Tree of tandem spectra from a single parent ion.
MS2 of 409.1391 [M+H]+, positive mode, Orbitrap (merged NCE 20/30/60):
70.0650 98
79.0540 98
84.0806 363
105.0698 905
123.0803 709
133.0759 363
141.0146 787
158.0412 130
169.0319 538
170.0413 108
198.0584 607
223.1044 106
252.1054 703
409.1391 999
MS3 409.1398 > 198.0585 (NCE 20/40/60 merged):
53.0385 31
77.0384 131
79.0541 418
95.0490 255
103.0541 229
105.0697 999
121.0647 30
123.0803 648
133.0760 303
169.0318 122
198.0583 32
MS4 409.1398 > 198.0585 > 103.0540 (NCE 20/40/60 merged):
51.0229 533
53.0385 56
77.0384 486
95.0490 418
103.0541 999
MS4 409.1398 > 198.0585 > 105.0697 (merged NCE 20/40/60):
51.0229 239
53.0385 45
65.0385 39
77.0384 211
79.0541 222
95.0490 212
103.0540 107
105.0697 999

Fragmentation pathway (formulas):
C20H23F2N2O3S+ -(C11H11F2NO)-> C9H12NO2S+ -(CH5NO2S)-> C8H7+
C20H23F2N2O3S+ -(C11H11F2NO)-> C9H12NO2S+ -(CH3NO2S)-> C8H9+
1. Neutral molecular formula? C20H22F2N2O3S
2. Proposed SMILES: c1(S(=O)(=O)N2CCCC2CNC(=O)c2c(F)cccc2F)cc(C)ccc1C
